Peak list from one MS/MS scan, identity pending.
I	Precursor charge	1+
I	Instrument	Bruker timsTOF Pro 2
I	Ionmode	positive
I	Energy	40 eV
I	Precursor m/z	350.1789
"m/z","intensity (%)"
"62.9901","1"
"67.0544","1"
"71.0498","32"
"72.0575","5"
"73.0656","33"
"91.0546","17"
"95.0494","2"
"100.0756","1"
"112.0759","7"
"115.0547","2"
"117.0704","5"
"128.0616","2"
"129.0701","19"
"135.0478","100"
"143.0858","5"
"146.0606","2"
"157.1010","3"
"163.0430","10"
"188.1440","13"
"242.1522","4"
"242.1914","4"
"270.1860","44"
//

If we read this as [M+H]+, the neutral should be 350.1789 - 1.0073 = 349.1716 Da.
Formula: C19H27NO3S, +1.3 ppm, RDBE 7 (one of 39 candidates at 10 ppm).
Main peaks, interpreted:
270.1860 C18H24NO+, loss of CH4O2S
188.1440 C13H18N+, loss of C6H10O3S
135.0478 C5H11O2S+, loss of C14H17NO
129.0701 C10H9+, loss of C9H19NO3S
91.0546 C7H7+, loss of C12H21NO3S; benzyl/tropylium
73.0656 C4H9O+, loss of C15H19NO2S
71.0498 C4H7O+, loss of C15H21NO2S
Annotated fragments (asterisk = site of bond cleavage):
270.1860 *CC(C)(C)C(=O)N1CC(c2ccccc2)C2(CCC2)C1
188.1440 *N1CC(c2ccccc2)C2(CCC2)C1
135.0478 *C(C)(C)CS(C)(=O)=O
91.0546 *C(*)c1ccccc1
The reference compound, CC(C)(CS(C)(=O)=O)C(=O)N1CC(c2ccccc2)C2(CCC2)C1, has the formula C19H27NO3S.
